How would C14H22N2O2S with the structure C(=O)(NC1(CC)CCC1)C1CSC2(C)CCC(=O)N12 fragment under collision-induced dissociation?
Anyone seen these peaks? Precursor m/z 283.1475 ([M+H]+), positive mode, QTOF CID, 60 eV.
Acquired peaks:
82.0659 8
94.0657 100
98.0607 15
110.0601 9
114.0111 4
122.0606 7
123.0677 4
128.0528 12
